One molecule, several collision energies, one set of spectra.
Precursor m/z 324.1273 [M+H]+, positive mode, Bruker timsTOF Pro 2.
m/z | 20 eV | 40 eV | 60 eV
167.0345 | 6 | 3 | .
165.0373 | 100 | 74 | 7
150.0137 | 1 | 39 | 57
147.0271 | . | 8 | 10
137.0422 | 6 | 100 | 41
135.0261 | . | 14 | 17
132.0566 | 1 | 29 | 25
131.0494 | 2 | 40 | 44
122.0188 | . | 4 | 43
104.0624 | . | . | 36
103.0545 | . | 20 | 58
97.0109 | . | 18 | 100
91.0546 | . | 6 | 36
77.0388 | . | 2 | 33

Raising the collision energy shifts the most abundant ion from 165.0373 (C9H9OS+) to 97.0109 (C5H5S+).
Question: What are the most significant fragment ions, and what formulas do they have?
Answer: 165.0373 C9H9OS+; 150.0137 C8H6OS+; 137.0422 C8H9S+; 135.0261 C8H7S+; 122.0188 C7H6S+; 97.0109 C5H5S+
Question: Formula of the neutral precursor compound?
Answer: C16H21NO4S
Question: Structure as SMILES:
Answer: Cc1ccsc1C1CC1C(=O)N(CC(=O)O)C1CCOCC1
